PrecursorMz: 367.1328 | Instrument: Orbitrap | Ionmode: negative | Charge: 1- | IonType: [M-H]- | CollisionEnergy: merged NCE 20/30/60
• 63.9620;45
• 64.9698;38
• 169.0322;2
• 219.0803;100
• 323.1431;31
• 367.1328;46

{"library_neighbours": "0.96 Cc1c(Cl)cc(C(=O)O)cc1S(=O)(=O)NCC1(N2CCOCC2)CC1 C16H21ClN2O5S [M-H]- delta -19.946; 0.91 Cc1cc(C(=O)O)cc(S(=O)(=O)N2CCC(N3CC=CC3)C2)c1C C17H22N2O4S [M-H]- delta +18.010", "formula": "C17H24N2O5S", "fragments": "323.1431 C16H23N2O3S-; 219.0803 C8H15N2O3S-; 64.9698 HO2S-; 63.9620 O2S-", "neutral_losses": "CO2 (carbon dioxide) to 323.1431", "groups": "carboxylic acid; tertiary amine; sulfonamide; benzene ring; piperidine; morpholine", "smiles": "Cc1cc(S(=O)(=O)N2CCC3OCCN(C)C3C2)cc(C(=O)O)c1C", "name": "2,3-dimethyl-5-({4-methyl-octahydro-2H-pyrido[4,3-b][1,4]oxazin-6-yl}sulfonyl)benzoic acid"}
